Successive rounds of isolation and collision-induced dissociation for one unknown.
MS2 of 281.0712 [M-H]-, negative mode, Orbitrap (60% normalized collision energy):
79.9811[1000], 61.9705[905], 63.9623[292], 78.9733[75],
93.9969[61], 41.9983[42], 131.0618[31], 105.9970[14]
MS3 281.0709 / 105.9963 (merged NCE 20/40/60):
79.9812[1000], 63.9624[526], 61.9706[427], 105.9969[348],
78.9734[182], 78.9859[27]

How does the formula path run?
C11H13N4O3S-, minus C9H9N3O gives C2H4NO2S-
1. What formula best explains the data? C11H14N4O3S
2. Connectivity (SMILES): Cc1c(C(=O)NCCS(N)(=O)=O)ccc2cncn12
